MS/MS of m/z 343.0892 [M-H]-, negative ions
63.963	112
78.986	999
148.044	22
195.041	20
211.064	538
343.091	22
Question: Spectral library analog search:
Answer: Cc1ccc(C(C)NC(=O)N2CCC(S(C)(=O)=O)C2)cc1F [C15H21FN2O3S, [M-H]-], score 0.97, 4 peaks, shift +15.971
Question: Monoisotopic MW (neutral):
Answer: 344.0961
Question: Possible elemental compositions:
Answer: C13H15ClF2N6O (+0.2 ppm), C15H21ClN2O3S (+1.0 ppm), C9H22ClN6O2PS (+4.0 ppm), C14H18F2N4S2 (+6.9 ppm), C15H21ClF4S (-6.9 ppm); 93 CHNOPSFCl formulas within 10 ppm
Question: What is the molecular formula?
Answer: C15H21ClN2O3S
Question: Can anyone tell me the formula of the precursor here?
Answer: C15H20ClN2O3S-
Question: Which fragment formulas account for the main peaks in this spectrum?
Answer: 211.064 C10H12ClN2O-, 78.986 CH3O2S-, 63.963 O2S-
Question: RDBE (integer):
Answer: 6
Question: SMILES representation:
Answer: CS(=O)(=O)C1CCN(C(=O)NCCCc2ccc(Cl)cc2)C1
Question: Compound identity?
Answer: N-[3-(4-chlorophenyl)propyl]-3-methanesulfonylpyrrolidine-1-carboxamide
Question: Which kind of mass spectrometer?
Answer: Bruker timsTOF Pro 2
Question: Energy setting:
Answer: stepped 20/40/60 eV
Question: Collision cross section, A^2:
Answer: 183.3
